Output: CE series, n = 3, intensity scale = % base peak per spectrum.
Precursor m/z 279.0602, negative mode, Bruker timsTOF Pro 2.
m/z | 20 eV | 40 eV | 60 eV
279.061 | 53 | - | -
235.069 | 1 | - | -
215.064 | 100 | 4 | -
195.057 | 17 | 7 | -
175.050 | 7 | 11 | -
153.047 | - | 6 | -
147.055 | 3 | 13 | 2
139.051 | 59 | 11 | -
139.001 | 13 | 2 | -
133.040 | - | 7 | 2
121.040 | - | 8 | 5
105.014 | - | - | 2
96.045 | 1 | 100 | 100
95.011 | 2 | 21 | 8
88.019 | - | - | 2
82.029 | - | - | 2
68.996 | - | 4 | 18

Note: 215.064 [C9H9F2N2O2-] is the top peak at low CE, replaced by 96.045 [C5H6NO-] once the energy is high.
Precursor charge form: [M-H]-. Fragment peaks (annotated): 215.064 C9H9F2N2O2-; 195.057 C9H8FN2O2-; 175.050 C9H7N2O2-; 147.055 C8H7N2O-; 139.051 C6H7N2O2-; 139.001 C4H2F3O2-; 96.045 C5H6NO-; 95.011 C3H2F3-. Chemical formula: C10H11F3N2O4. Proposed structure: Cc1nc(C)c(C(=O)NC(CC(=O)O)C(F)(F)F)o1.
